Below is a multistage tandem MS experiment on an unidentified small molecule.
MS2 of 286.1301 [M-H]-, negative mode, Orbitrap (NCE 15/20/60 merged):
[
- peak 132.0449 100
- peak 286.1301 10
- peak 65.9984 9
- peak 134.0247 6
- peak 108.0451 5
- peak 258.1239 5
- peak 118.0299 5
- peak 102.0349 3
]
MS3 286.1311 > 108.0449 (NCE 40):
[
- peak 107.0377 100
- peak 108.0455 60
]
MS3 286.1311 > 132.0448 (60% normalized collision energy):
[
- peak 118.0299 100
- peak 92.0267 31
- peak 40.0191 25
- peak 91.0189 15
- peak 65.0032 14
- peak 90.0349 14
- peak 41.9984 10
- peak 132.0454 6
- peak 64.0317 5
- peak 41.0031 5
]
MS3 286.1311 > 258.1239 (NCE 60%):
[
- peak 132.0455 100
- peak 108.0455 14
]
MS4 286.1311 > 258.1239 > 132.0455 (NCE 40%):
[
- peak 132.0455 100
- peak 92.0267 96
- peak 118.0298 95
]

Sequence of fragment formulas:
C14H16N5O2- -(C8H10N4O)-> C6H6NO-
C14H16N5O2- -(N2)-> C14H16N3O2-
Question: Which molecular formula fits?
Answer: C14H17N5O2
Question: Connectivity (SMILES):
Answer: O=C(Nc1ccccc1O)c1cn(C2CCNCC2)nn1
